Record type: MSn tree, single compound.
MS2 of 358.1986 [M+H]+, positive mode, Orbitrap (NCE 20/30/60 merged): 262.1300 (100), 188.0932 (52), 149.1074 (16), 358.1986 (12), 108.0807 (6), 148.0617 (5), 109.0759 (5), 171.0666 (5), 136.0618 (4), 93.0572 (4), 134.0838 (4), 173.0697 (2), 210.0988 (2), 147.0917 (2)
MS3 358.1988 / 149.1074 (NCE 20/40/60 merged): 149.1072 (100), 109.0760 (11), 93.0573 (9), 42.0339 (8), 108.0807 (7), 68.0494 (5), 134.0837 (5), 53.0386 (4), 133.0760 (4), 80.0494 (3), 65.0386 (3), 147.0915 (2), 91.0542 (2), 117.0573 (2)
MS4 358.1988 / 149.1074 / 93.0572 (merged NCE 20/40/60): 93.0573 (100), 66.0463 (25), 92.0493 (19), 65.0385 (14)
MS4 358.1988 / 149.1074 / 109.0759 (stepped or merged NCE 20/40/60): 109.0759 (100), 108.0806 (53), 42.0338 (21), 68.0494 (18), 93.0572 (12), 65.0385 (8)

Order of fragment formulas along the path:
C17H24N7O2+, minus C8H11N5O2 gives C9H13N2+, minus C3H6N gives C6H7N+
C17H24N7O2+, minus C8H11N5O2 gives C9H13N2+, minus C3H4 gives C6H9N2+
{"formula": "C17H23N7O2", "smiles": "Cc1n[nH]c(C)c1C1CCCN1c1ncnc2c1ncn2C(CO)CO"}
